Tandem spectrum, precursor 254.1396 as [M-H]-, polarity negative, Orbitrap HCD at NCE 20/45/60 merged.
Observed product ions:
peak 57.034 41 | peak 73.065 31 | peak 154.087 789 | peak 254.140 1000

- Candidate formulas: C13H21NO4 (-0.7 ppm), C7H22N5O3P (+3.3 ppm), C14H22FNS (+4.6 ppm); 5 CHNOPSFCl formulas within 5 ppm
- From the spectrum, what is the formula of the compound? C13H21NO4
- Assign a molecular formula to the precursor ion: C13H20NO4-
- Determine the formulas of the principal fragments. 154.087 C8H12NO2-, 73.065 C4H9O-, 57.034 C3H5O-
- Annotated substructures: carboxylic acid, carbamate, piperidine, pyrrolidine
- Molecular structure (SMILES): CC(C)(C)OC(=O)N1C2CCC1CC(C(=O)O)C2
